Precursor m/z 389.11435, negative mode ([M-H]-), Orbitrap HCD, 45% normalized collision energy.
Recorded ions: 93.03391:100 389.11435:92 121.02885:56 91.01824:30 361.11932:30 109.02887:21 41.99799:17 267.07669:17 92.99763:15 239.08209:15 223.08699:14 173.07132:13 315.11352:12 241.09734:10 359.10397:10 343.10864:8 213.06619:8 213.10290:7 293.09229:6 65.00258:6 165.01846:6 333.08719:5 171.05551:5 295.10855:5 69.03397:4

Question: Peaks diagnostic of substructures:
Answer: 41.99799 = cyanate
Question: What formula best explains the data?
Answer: C22H18N2O5
Question: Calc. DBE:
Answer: 15
Question: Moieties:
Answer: amide; benzene ring; furan
Question: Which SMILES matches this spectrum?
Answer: O=C(Nc1ccc2c(c1)N(C(=O)c1ccco1)CCC2)c1ccc2c(c1)OCO2
